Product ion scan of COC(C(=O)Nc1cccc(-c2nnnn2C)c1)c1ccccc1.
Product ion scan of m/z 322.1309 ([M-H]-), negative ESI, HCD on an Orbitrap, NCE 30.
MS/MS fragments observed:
low, below 5%: m/z 41.998 [CNO-] 43.018 [C2H3O-] 117.045 145.040 279.113 294.125 307.107 [C16H13N5O2-]
mid, 5-30%: m/z 143.025 158.035
high, above 30% of base peak: m/z 265.098 322.131 [C17H16N5O2-]
